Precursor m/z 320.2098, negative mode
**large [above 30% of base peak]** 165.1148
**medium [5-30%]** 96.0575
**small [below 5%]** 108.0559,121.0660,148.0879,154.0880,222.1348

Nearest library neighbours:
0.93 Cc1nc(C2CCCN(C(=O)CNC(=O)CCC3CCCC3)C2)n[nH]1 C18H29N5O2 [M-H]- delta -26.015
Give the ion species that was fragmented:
[M-H]-
Which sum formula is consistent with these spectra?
C16H27N5O2
Q: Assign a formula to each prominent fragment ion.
165.1148 C8H13N4-, 148.0879 C8H10N3-, 96.0575 C4H6N3-
Best-matching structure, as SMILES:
C(CC(C)C)C(=O)NCC(=O)N1CCCC(c2n[nH]c(C)n2)C1
Instrument:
Bruker timsTOF Pro 2
Collision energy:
40 eV
Collision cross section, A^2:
188.5
